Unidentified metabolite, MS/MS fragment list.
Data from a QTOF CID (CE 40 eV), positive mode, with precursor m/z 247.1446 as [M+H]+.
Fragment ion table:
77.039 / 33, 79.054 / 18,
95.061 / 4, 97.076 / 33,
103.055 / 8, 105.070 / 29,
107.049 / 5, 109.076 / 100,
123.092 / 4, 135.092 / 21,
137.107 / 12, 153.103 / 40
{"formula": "C14H18N2O2", "smiles": "Cc1cc(C)n(CC(O)COc2ccccc2)n1"}
